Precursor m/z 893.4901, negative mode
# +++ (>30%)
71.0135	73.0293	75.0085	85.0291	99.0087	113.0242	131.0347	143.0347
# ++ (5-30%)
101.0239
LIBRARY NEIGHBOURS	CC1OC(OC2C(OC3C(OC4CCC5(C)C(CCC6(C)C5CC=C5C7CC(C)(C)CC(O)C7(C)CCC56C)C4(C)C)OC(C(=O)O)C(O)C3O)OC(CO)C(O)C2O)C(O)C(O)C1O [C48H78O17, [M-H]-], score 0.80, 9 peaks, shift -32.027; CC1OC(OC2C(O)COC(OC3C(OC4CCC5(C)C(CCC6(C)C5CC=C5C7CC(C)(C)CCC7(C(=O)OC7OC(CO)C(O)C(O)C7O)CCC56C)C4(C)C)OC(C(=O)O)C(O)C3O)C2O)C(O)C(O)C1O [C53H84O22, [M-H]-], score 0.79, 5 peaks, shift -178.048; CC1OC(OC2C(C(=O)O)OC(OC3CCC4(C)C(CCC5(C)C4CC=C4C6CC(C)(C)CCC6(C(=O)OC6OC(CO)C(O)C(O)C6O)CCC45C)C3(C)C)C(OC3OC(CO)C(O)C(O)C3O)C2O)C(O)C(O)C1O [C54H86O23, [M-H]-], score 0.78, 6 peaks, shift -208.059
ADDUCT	[M-H]-
FORMULA	C47H74O16
FRAGMENTS	131.0347 C5H7O4-; 99.0087 C4H3O3-; 85.0291 C4H5O2-; 75.0085 C2H3O3-; 71.0135 C3H3O2-
DIAGNOSTIC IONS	113.0242 = hexuronic-acid or hexose ring fragment
GROUPS	carboxylic acid, alcohol, glycoside
SMILES	C12C=CC3=C4CC(C)(C)CC(O)C4(C)CCC3(C)C1(C)CCC1C(C)(C)C(OC3OC(C(=O)O)C(O)C(OC4OC(C)C(O)C(O)C4O)C3OC3OCC(O)C(O)C3O)CCC12C
NAME	challenge-149
INSTRUMENT	Orbitrap ID-X
COLLISION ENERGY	NCE 45
